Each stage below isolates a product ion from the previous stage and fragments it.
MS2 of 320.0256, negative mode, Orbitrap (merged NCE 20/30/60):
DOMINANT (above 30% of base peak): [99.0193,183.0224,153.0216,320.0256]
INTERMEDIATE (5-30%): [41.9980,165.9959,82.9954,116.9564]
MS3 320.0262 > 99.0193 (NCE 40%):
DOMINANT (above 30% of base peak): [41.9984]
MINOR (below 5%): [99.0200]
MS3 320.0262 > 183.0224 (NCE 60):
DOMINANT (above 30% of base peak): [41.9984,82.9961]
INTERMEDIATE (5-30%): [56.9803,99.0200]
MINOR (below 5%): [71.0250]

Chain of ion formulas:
C14H11ClN3O2S- -(C11H8ClNS)-> C3H3N2O2-
adduct	[M-H]-
formula	C14H12ClN3O2S
name	N-{2-[2-(3-chlorobenzylidene)hydrazino]-2-oxoethyl}-2-thiophenecarboxamide
smiles	O=C(CNC(=O)c1cccs1)NN=Cc1cccc(Cl)c1
